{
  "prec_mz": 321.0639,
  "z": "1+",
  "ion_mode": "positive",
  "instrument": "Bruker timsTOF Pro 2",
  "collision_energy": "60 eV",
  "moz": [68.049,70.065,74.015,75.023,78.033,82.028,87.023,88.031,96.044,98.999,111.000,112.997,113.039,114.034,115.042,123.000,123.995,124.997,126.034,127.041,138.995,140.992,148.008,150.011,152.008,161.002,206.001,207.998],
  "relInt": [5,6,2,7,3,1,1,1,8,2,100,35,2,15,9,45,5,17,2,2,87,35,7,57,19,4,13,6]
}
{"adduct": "[M+H]+", "candidate_formulas": "C15H13ClN2O4 (+0.7 ppm), C9H17FO9S (-3.5 ppm), C11H20ClF2O2PS (-3.7 ppm), C18H15Cl2F (+9.8 ppm); 87 CHNOPSFCl formulas within 10 ppm", "formula": "C15H13ClN2O4", "fragments": "206.001 C10H5ClNO2+; 150.011 C8H5ClN+; 115.042 C8H5N+; 114.034 C8H4N+; 111.000 C6H4Cl+", "diagnostic_ions": "70.065 = pyrrolinium (proline/pyrrolidine immonium)", "smiles": "O=C(O)C1CCN(C(=O)c2cc(-c3cccc(Cl)c3)on2)C1"}
